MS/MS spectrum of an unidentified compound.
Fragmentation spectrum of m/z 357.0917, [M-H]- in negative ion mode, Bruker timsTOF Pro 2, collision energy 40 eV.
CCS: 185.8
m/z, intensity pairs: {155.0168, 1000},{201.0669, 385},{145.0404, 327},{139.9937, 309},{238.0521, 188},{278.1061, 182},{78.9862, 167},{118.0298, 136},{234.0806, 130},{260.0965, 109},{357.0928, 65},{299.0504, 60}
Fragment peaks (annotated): 201.0669 C11H9N2O2-, 155.0168 C7H7O2S-, 145.0404 C8H5N2O-
Interpret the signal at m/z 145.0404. C8H5N2O-
Seeing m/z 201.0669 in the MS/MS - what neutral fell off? C7H8O2S
Composition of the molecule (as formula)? C18H18N2O4S
RDB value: 11
Moieties: amide, benzene ring
Translate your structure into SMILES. CS(=O)(=O)c1ccc(C(=O)Nc2ccccc2C(=O)NC2CC2)cc1
